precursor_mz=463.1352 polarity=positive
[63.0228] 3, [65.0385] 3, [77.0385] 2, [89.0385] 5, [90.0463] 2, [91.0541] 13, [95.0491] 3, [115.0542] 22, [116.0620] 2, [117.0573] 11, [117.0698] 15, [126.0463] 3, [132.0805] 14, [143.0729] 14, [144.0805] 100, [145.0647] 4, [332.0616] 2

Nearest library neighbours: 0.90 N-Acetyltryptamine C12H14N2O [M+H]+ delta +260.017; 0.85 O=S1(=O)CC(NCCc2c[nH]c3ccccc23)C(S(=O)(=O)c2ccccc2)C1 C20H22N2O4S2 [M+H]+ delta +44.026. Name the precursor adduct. [M+H]+. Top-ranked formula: C22H26N2O5S2. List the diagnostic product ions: 77.0385 = phenyl. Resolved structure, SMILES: COc1ccc(S(=O)(=O)C2CS(=O)(=O)CC2NCCc2c[nH]c3ccccc23)cc1C. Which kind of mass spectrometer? Orbitrap ID-X, MSn scans merged into one pseudo-MS2. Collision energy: NCE 20/30/40/60 merged.
